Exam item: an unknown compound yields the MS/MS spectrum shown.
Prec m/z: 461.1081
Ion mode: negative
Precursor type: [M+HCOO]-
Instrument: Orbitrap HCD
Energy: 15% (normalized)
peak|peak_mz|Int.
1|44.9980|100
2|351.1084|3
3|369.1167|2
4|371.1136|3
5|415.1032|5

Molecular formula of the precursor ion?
C21H16F3N4O5-
So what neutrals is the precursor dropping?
CH2O2 (formic acid from the adduct) to 415.1032
Proposed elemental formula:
C20H15F3N4O3
Sum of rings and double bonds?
14
Compound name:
Trovafloxacin
Which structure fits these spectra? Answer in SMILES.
NC1C2CN(c3nc4c(cc3F)c(=O)c(C(=O)O)cn4-c3ccc(F)cc3F)CC12
